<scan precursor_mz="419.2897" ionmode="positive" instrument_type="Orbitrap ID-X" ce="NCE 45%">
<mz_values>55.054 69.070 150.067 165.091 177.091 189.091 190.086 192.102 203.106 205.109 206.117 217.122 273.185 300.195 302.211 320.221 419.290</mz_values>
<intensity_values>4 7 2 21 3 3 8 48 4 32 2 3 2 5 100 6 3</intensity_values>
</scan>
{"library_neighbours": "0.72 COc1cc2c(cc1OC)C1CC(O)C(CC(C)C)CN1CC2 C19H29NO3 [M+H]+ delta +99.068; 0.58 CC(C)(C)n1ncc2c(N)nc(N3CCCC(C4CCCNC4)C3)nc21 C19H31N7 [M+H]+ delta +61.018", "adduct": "[M+H]+", "neutral_mass": "418.2832", "formula": "C24H38N2O4", "rdbe": "7", "class": "Organic acids and derivatives > Carboxylic acids and derivatives", "groups": "ester, methoxy, primary amine, tertiary amine, benzene ring, piperidine", "name": "Valbenazine", "smiles": "COc1cc2c(cc1OC)C1CC(OC(=O)C(N)C(C)C)C(CC(C)C)CN1CC2"}
